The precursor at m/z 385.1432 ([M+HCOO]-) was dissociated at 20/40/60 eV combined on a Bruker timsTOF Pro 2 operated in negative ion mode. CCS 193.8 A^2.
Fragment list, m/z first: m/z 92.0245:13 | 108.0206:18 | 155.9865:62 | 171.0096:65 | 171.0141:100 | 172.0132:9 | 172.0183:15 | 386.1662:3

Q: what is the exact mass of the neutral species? 340.1457. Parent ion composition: C17H25N2O6S-. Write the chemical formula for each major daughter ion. 171.0141 C7H7O3S-. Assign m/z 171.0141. C7H7O3S-. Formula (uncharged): C16H24N2O4S. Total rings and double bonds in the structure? 6. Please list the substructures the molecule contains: sulfone, urea, benzene ring, piperidine. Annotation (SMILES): CC1CCCCN1C(=O)NCCOc1ccc(S(C)(=O)=O)cc1. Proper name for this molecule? N-[2-(4-methanesulfonylphenoxy)ethyl]-2-methylpiperidine-1-carboxamide.
